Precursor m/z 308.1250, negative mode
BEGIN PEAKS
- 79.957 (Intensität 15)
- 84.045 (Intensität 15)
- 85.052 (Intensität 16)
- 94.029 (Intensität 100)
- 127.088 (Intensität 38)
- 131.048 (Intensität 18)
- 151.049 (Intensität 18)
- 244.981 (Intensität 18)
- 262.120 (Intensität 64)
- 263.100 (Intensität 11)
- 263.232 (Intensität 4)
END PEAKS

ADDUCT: [M+HCOO]-
NEUTRAL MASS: 263.1270
CANDIDATE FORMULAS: C11H19F2N3S (+0.1 ppm), C13H17N3O3 (-0.7 ppm), C7H18N7O2P (+3.2 ppm), C10H18FN3O4 (-5.1 ppm); 11 CHNOPSFCl formulas within 10 ppm
FORMULA: C13H17N3O3
FRAGMENTS: 262.120 C13H16N3O3-, 151.049 C7H7N2O2-, 127.088 C6H11N2O-, 94.029 C5H4NO-, 85.052 C4H7NO-, 84.045 C4H6NO-
GROUPS: amide; pyridine; pyrrolidine
NAME: (3S,4S)-4-methyl-1-[2-(pyridin-3-yloxy)acetyl]pyrrolidine-3-carboxamide
SMILES: CC1CN(C(=O)COc2cccnc2)CC1C(N)=O
INSTRUMENT: Bruker timsTOF Pro 2
COLLISION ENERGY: stepped 20/40/60 eV
CCS: 181.5
